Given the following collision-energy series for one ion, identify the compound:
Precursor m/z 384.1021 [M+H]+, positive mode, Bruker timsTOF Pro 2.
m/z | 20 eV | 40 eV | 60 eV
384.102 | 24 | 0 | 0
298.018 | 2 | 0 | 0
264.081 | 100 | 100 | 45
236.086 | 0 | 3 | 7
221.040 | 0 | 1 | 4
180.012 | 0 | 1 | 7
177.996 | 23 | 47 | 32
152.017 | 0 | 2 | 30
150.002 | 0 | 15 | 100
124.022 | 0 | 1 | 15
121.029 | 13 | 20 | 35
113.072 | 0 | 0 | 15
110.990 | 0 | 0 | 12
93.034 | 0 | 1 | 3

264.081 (C12H14N3O2S+) dominates at low energy and 150.002 (C7H4NOS+) at high energy.
Fragments: 264.081 C12H14N3O2S+, 177.996 C8H4NO2S+, 152.017 C7H6NOS+, 150.002 C7H4NOS+, 124.022 C6H6NS+, 121.029 C7H5O2+, 113.072 C5H9N2O+
Formula: C19H17N3O4S
Smiles: O=C(c1cnc(-c2ccco2)s1)N1CCN(C(=O)c2ccccc2O)CC1
